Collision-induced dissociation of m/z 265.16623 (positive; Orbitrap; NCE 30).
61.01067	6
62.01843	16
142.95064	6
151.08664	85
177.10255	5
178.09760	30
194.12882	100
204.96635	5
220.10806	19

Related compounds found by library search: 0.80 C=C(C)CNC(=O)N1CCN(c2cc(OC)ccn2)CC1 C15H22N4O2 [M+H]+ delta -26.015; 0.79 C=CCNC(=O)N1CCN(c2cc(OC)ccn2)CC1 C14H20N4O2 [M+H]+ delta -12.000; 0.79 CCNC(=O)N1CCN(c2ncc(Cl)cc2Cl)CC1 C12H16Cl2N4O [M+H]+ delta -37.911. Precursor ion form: [M+H]+. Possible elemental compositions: C13H20N4O2 (+1.2 ppm), C10H21FN4O3 (-3.1 ppm), C8H21ClN8 (+4.5 ppm); 4 CHNOPSFCl formulas within 5 ppm. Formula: C13H20N4O2. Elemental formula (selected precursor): C13H21N4O2+. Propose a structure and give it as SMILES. CCNC(=O)N1CCN(c2cc(OC)ccn2)CC1.
